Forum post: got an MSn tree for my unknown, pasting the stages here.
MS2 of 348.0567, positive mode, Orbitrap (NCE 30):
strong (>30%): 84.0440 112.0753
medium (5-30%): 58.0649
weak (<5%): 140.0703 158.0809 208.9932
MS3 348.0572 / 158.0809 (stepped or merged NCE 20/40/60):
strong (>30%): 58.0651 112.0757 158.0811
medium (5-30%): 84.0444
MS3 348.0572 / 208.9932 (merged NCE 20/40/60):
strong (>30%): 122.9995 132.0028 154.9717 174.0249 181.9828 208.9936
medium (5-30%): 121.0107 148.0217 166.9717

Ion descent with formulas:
C16H15ClN3O2S+, minus C7H9NO2 gives C9H6ClN2S+
ADDUCT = [M+H]+
FORMULA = C16H14ClN3O2S
SMILES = C1C(c2nc(-c3sc4ccccc4c3Cl)no2)CC(=O)N1CC
